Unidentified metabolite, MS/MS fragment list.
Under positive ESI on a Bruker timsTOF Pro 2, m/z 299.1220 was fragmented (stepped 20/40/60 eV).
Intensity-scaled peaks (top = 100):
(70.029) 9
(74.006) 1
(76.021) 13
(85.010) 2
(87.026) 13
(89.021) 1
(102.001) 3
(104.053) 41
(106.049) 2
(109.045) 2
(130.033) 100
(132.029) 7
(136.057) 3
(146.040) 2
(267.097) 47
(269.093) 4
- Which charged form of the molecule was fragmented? [M+H]+
- Exact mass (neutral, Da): 298.1151
- Ion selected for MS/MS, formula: C14H20FN2O2S+
- State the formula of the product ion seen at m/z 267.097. C13H16FN2OS+
- Which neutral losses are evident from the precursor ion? CH4O (methanol) to 267.097
- Substructure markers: 109.045 = fluorobenzyl
- Based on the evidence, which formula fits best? C14H19FN2O2S
- Double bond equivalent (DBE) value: 6
- Please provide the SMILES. COC(CNC(=O)N1CCSCC1)c1ccc(F)cc1
